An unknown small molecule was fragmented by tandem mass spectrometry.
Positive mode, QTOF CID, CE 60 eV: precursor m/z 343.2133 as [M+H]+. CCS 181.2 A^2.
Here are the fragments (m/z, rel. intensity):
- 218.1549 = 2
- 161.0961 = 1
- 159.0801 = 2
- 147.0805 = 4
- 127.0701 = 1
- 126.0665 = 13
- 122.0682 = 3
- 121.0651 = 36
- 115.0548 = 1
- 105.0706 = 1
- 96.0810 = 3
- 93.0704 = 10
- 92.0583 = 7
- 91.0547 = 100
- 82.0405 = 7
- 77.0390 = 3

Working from [M+H]+: M = 343.2133 - 1.0073 = 342.2060 Da.
Note: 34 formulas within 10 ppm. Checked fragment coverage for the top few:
C19H26N4O2 +1.3 ppm, 98%
C16H27FN4O3 -2.0 ppm, 98%
C17H31N2O3P -3.5 ppm, 98%
C12H23FN10O +5.8 ppm, 98%
Coverage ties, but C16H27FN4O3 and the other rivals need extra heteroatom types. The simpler C19H26N4O2 is right (+1.3 ppm; RDBE 9).
Reading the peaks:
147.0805 C10H11O+, loss of C9H16N4O
126.0665 C5H8N3O+, loss of C14H19NO
121.0651 C8H9O+, loss of C11H18N4O
93.0704 C7H9+, loss of C12H18N4O2
91.0547 C7H7+, loss of C12H20N4O2; benzyl/tropylium
82.0405 C3H4N3+, loss of C16H23NO2
Bond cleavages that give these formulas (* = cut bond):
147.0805 *CCC(*)c1ccccc1OC
126.0665 *c1nnc2n1CCOC2
121.0651 *C(*)c1ccccc1OC
Top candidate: 2-(2-methoxyphenyl)-5-methyl-1-({5H,6H,8H-[1,2,4]triazolo[3,4-c][1,4]oxazin-3-yl}methyl)piperidine, C19H26N4O2, SMILES COc1ccccc1C1CCC(C)CN1Cc1nnc2n1CCOC2
